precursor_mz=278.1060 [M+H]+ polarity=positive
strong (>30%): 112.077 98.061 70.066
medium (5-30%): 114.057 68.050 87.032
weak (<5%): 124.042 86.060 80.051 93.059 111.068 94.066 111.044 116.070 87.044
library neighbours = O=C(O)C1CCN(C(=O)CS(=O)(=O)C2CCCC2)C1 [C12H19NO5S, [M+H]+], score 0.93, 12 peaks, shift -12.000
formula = C11H19NO5S
diagnostic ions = 70.066 = pyrrolinium (proline/pyrrolidine immonium)
smiles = CC(C)CS(=O)(=O)CC(=O)N1CCC(C(=O)O)C1
name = 1-[2-(2-methylpropanesulfonyl)acetyl]pyrrolidine-3-carboxylic acid
instrument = Bruker timsTOF Pro 2
collision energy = 60 eV
ccs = 161.2
